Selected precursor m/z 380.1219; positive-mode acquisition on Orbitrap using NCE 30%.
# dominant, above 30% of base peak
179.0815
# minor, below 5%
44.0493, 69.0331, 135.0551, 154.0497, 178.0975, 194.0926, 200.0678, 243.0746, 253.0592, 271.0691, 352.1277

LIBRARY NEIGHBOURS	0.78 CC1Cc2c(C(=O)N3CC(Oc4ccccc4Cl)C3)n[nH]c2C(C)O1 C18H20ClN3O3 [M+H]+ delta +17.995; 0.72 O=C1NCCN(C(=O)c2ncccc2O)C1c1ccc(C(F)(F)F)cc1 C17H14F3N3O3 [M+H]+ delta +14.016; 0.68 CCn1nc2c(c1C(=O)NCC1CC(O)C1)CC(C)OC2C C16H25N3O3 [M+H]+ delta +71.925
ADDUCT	[M+H]+
FORMULA	C18H16F3N3O3
SMILES	C(=O)(c1cc(C2CC2)on1)N1CCNC(=O)C1c1ccc(C(F)(F)F)cc1
